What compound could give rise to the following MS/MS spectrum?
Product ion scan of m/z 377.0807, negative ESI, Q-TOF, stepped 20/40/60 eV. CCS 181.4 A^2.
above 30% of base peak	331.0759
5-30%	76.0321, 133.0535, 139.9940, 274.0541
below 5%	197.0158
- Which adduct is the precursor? [M+HCOO]-
- Exact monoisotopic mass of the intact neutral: 332.0831
- For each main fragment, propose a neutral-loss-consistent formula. 331.0759 C16H15N2O4S-, 274.0541 C14H12NO3S-, 139.9940 C6H4O2S-, 133.0535 C8H7NO-, 76.0321 C6H4-
- Give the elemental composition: C16H16N2O4S
- Present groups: amide, aniline nitrogen, sulfonamide, benzene ring
- Elucidated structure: CNC(=O)c1ccc(S(=O)(=O)N2CCOc3ccccc32)cc1
